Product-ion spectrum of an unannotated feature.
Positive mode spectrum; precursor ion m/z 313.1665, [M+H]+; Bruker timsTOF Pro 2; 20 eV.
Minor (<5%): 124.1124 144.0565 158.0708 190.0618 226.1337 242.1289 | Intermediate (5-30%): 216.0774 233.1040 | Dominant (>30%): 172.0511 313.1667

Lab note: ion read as [M+H]+, so M = 313.1665 - 1.0073 = 312.1592 Da.
Within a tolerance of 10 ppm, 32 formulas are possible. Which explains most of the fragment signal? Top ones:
C10H20N10S -0.3 ppm, 97%
C8H22FN8O2P +1.6 ppm, 100%
C17H20N4O2 +1.9 ppm, 100%
C15H25N2O3P -3.4 ppm, 100%
C16H25ClN2O2 -3.9 ppm, 99%
Coverage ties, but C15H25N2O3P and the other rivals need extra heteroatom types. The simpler C17H20N4O2 is right (+1.9 ppm; RDBE 10).
Product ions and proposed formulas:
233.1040 C11H13N4O2+, loss of C6H8
216.0774 C11H10N3O2+, loss of C6H11N
172.0511 C9H6N3O+, loss of C8H15NO
124.1124 C8H14N+, loss of C9H7N3O2
Annotated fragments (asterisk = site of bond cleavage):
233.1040 *OCCN(*)C(=O)c1cccc(-c2ncn[nH]2)c1
172.0511 *C(=O)c1cccc(-c2ncn[nH]2)c1
Hence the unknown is O=C(c1cccc(-c2ncn[nH]2)c1)N1CCOC2(CCCC2)C1, corresponding to C17H20N4O2.
